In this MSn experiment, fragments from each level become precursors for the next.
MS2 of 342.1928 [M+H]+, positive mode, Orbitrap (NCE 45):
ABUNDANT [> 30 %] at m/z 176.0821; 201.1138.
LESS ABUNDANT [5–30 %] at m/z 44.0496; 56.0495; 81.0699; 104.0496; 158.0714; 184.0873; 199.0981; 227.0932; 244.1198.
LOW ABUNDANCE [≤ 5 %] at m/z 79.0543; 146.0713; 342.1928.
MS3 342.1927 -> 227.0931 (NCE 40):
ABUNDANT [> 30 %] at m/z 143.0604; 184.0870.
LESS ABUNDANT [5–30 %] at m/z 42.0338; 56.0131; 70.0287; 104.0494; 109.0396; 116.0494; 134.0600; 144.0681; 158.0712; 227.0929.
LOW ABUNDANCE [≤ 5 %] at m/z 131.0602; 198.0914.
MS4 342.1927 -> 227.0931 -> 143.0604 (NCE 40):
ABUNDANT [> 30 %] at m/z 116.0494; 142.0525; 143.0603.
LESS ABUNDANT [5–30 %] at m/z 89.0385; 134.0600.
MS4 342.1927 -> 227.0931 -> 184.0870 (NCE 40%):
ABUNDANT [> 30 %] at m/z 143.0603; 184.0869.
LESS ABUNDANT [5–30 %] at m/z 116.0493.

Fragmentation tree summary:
C18H24N5O2+ -(C6H13NO)-> C12H11N4O+ -(C3H4N2O)-> C9H7N2+
C18H24N5O2+ -(C6H13NO)-> C12H11N4O+ -(CHNO)-> C11H10N3+
1. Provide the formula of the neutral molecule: C18H23N5O2
2. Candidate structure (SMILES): O=C(NC1CCC(O)CC1)N1CCn2c(nnc2-c2ccccc2)C1
